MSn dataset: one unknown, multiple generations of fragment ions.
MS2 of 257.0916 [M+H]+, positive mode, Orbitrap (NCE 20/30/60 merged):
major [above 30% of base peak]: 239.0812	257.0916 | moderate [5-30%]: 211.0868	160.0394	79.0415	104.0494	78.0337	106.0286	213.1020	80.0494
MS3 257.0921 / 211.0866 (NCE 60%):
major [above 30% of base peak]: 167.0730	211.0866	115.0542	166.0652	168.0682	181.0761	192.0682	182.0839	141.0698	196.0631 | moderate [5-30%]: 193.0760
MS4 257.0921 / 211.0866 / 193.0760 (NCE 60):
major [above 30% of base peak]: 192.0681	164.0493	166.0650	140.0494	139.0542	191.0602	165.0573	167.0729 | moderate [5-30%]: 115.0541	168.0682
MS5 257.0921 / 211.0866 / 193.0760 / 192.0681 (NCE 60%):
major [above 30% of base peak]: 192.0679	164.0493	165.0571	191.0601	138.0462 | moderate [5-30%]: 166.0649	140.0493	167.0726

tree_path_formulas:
C14H13N2O3+, minus CH2O2 gives C13H11N2O+, minus H2O gives C13H9N2+, minus H gives C13H8N2+
Formula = C14H12N2O3
Smiles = Cc1cccc(C(=O)O)c1NC(=O)c1ccncc1
Name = 3-methyl-2-(pyridine-4-amido)benzoic acid
